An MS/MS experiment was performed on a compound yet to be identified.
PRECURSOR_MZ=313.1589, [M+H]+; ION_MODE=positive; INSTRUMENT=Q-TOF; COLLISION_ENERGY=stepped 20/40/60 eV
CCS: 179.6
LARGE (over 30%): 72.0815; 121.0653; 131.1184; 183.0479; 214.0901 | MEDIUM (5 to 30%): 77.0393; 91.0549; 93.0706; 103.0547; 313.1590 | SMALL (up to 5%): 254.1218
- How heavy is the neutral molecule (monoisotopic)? 312.1508
- Precursor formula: C15H25N2O3S+
- Propose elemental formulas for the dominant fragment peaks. 214.0901 C10H16NO2S+, 183.0479 C9H11O2S+, 131.1184 C6H15N2O+, 121.0653 C8H9O+, 72.0815 C4H10N+
- Give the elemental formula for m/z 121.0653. C8H9O+
- To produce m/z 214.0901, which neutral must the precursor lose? C5H9NO
- Do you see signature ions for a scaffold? 91.0549 = benzyl/tropylium; 77.0393 = phenyl
- State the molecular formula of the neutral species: C15H24N2O3S
- Total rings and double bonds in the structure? 5
- What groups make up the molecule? amide; primary amine; benzene ring
- SMILES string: CCCC(N)C(=O)N(C)C(C)c1ccc(S(C)(=O)=O)cc1
